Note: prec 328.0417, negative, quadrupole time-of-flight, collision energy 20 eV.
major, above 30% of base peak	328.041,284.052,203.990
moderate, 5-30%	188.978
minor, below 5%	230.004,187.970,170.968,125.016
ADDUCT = [M-H]-
FORMULA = C14H16ClNO4S
GROUPS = carboxylic acid, sulfonamide, benzene ring, pyrrolidine, aryl chloride
SMILES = Cc1cc(Cl)ccc1S(=O)(=O)N1CC2CC1(C(=O)O)C2C
